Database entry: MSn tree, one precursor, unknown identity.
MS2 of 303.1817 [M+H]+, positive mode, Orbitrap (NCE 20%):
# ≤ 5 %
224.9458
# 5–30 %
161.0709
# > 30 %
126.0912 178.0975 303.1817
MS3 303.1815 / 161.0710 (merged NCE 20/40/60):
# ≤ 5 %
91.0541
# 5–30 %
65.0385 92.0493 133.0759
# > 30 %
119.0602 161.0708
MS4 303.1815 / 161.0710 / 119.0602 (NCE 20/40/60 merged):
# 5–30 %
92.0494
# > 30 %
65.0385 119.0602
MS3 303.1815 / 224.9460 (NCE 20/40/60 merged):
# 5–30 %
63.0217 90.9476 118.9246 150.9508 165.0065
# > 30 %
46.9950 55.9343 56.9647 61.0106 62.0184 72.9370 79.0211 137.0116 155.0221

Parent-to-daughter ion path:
C16H23N4O2+, minus C7H14N2O gives C9H9N2O+, minus C2H2O gives C7H7N2+
formula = C16H22N4O2
smiles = N1CCC(CCC(=O)NCCn2c(=O)[nH]c3ccccc32)C1
